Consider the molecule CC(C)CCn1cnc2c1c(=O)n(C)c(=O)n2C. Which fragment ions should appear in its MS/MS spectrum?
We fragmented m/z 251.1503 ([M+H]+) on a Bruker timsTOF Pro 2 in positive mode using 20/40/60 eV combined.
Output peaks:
strong at m/z 251.151; 181.073; 124.051.
medium at m/z 96.056.
weak at m/z 69.045.
CCS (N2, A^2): 158.7
